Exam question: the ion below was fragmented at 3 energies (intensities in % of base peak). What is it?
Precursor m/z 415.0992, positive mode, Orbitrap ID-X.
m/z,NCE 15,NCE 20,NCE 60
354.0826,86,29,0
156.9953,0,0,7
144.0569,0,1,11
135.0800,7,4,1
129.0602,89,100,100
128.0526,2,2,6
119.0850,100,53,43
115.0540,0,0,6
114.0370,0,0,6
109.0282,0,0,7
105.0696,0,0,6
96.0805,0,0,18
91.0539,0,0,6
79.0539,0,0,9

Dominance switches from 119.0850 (C9H11+) to 129.0602 (C6H11NS+) across the collision energy range.
Question: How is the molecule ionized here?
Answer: [M+H]+
Question: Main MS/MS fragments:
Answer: 354.0826 C16H20NO4S2+, 144.0569 C10H8O+, 129.0602 C6H11NS+, 119.0850 C9H11+
Question: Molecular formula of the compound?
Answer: C17H22N2O6S2
Question: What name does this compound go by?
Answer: Apratastat
Question: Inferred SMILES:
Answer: C1CN(S(=O)(=O)c2ccc(OCC#CCO)cc2)C(C(=O)NO)C(C)(C)S1
